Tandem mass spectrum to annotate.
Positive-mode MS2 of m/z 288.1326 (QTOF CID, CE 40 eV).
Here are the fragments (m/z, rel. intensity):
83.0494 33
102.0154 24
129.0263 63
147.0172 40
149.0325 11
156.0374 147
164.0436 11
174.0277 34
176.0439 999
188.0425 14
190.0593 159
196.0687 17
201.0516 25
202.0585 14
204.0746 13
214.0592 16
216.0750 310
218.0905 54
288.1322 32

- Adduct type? [M+H]+
- Based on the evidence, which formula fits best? C13H16F3N3O
- Structure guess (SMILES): FC(F)(F)c1ccnc(N(CC2CCOC2)C2CC2)n1
